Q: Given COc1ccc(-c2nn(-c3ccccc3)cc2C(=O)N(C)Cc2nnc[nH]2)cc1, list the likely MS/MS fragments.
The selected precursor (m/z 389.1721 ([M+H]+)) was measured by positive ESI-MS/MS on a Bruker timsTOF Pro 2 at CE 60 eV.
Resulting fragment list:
(77.0388,72), (104.0498,64), (146.0605,100), (174.0553,34), (205.0757,13), (206.0828,32), (234.0795,62), (277.0973,19)
Collision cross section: 199.8
